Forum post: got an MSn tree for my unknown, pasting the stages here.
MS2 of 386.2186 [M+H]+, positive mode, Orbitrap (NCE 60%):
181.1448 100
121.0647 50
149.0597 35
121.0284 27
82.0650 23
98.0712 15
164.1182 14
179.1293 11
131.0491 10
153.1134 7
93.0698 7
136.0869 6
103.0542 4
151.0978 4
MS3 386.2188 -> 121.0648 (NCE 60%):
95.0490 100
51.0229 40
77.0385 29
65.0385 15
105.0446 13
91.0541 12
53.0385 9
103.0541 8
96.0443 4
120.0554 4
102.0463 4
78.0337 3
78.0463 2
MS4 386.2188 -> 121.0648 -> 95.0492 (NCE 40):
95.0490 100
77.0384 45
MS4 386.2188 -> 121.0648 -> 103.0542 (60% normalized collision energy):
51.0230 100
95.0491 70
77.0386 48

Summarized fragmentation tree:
C20H28N5O3+ -(C12H19N5O2)-> C8H9O+ -(C2H2)-> C6H7O+
C20H28N5O3+ -(C12H19N5O2)-> C8H9O+ -(H2O)-> C8H7+
FORMULA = C20H27N5O3
SMILES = CCOc1ccccc1C(=O)NCC(=O)N1CCC(c2nncn2CC)CC1
